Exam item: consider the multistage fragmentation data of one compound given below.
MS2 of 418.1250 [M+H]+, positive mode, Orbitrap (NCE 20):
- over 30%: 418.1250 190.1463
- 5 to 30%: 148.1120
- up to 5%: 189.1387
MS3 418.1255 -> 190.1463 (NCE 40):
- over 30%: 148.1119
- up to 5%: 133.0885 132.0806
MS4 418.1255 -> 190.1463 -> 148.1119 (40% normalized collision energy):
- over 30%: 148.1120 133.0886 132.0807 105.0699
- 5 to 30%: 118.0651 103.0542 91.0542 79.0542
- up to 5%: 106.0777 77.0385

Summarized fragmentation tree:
C20H24N3O3S2+ -(C8H6NO3S2)-> C12H18N2+ -(C2H4N)-> C10H14N+
Q: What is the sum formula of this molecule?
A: C20H23N3O3S2
Q: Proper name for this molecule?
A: 1-(2,4-DIMETHYLPHENYL)-4-{[4-(3-METHYL-1,2-OXAZOL-5-YL)THIOPHEN-2-YL]SULFONYL}PIPERAZINE
Q: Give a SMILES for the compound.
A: Cc1ccc(N2CCN(S(=O)(=O)c3cc(-c4cc(C)no4)cs3)CC2)c(C)c1
